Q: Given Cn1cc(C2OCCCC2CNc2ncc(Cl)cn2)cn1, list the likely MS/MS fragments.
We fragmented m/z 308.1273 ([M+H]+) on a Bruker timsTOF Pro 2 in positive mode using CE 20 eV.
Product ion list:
> 30 % at m/z 167.119.
5–30 % at m/z 142.017,179.119.
≤ 5 % at m/z 135.092,308.128.
